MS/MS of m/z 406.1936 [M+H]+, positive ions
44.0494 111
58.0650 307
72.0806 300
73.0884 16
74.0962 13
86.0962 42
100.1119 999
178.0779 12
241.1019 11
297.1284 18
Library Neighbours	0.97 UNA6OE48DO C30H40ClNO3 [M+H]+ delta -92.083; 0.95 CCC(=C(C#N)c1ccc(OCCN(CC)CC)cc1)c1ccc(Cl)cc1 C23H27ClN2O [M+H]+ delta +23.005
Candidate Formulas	C18H30Cl2FN5 (+0.2 ppm), C26H28ClNO (+0.9 ppm), C12H28FN5O9 (-1.9 ppm), C16H28F5N3OS (-2.5 ppm), C14H22F3N9O2 (+3.6 ppm); 52 CHNOPSFCl formulas within 5 ppm
Formula	C26H28ClNO
Class	Phenylpropanoids and polyketides / Stilbenes
Smiles	CCN(CC)CCOc1ccc(C(=C(Cl)c2ccccc2)c2ccccc2)cc1
Name	Enclomiphene
Instrument	Orbitrap ID-X
Collision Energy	NCE 45
